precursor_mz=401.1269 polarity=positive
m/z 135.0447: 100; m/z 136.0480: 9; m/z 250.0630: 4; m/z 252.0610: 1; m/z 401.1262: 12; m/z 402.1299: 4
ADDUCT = [M+H]+
CANDIDATE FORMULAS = C21H21ClN2O4 (+1.6 ppm), C16H21FN4O5S (-5.1 ppm), C8H21Cl2F3N10O (-8.2 ppm), C17H17ClN8O2 (+8.3 ppm), C17H23ClFN4O2P (-8.7 ppm); 182 CHNOPSFCl formulas within 10 ppm
FORMULA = C21H21ClN2O4
SMILES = C(NC(=O)C1CCCN(C(=O)c2ccc(Cl)cc2)C1)c1ccc2c(c1)OCO2
NAME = N-[(1,3-dioxaindan-5-yl)methyl]-1-(4-chlorobenzoyl)piperidine-3-carboxamide
INSTRUMENT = Bruker timsTOF Pro 2
COLLISION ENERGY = 20 eV
CCS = 197.2
